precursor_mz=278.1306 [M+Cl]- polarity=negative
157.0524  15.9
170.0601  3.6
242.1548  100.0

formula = C16H21NO
fragments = 242.1548 C16H20NO-; 170.0601 C11H8NO-; 157.0524 C10H7NO-
neutral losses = ClH (hydrogen chloride) to 242.1548
name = 2-heptylquinolin-4(1H)-one
smiles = CCCCCCCc1cc(=O)c2ccccc2[nH]1
reported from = Ruta graveolens, Pseudomonas aeruginosa
instrument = Orbitrap ID-X
collision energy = stepped or merged NCE 15/20/60
